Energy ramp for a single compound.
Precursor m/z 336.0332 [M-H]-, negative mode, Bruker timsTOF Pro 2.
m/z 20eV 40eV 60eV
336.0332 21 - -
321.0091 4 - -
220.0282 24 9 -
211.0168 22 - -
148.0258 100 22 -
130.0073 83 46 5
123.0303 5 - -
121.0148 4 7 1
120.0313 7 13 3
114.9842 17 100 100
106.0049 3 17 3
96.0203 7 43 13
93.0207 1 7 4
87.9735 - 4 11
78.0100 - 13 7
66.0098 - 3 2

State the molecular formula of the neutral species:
C13H12ClN5O2S
Molecular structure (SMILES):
c1ccc(Cc2noc(Cn3cnnc3S(C)=O)n2)cc1Cl
